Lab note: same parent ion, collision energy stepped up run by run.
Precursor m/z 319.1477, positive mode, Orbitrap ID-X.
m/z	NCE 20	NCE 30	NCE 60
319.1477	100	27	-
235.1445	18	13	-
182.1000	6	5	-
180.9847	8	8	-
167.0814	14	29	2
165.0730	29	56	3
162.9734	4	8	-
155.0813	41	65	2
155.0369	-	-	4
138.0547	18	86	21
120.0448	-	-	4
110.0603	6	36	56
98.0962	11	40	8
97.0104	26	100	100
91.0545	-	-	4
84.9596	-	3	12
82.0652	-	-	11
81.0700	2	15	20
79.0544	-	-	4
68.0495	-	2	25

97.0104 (C5H5S+) becomes the base peak at high energy, while 319.1477 (C17H23N2O2S+) holds that role at low energy.
Question: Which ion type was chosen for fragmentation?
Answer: [M+H]+
Question: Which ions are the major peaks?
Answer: 235.1445 C13H19N2O2+; 167.0814 C8H11N2O2+; 165.0730 C10H13S+; 155.0813 C7H11N2O2+; 138.0547 C7H8NO2+; 110.0603 C6H8NO+; 98.0962 C6H12N+; 97.0104 C5H5S+
Question: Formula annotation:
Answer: C17H22N2O2S
Question: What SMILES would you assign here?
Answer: Cc1noc(C)c1CC(=O)NCC1(c2cccs2)CCCC1
